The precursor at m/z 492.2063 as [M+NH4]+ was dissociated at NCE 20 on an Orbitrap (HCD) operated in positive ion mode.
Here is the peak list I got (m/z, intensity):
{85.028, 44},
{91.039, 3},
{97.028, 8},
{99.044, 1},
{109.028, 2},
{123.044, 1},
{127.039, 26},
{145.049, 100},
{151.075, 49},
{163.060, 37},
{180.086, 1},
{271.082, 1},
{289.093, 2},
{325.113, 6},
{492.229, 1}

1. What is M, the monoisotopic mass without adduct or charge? 474.1737
2. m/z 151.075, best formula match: C9H11O2+
3. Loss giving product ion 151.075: C12H23NO10
4. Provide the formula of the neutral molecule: C21H30O12
5. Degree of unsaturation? 7
6. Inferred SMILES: C=CCc1ccc(OC2OC(COC3OC(CO)C(O)C(O)C3O)C(O)C(O)C2O)c(O)c1
